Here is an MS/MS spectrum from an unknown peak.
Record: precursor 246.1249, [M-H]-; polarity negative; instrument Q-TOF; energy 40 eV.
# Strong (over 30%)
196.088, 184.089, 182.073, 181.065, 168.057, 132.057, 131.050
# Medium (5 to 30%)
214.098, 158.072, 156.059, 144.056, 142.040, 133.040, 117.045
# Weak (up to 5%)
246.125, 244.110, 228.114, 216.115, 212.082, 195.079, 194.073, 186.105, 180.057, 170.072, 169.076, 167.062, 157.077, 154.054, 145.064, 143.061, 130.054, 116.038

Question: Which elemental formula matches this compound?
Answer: C13H17N3O2
Question: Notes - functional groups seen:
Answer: alcohol; methoxy; aniline nitrogen; benzene ring; pyrrolidine; imidazole
Question: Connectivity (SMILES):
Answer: COC1CC(CO)N(c2nc3ccccc3[nH]2)C1
